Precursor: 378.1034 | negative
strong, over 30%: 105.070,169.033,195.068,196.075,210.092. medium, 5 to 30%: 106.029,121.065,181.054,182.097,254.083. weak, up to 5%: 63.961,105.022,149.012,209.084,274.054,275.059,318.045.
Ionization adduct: [M-H]-. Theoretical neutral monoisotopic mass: 379.1090. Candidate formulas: C9H21ClF2N7O3P (+1.8 ppm), C14H21NO11 (-2.1 ppm), C18H21NO6S (+4.5 ppm), C19H22FNO2S2 (+8.1 ppm); 125 CHNOPSFCl formulas within 10 ppm. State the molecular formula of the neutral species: C18H21NO6S. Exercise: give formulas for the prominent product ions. 169.033 C8H9O2S-; 106.029 C6H4NO-; 105.070 C8H9-. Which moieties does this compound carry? carboxylic acid; alcohol; aniline nitrogen; sulfonamide; benzene ring. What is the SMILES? CCc1ccc(S(=O)(=O)Nc2ccc(C(=O)O)cc2OCCCO)cc1. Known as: 4-(4-ethylbenzenesulfonamido)-3-(3-hydroxypropoxy)benzoic acid. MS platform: Bruker timsTOF Pro 2. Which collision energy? 60 eV. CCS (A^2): 200.0.
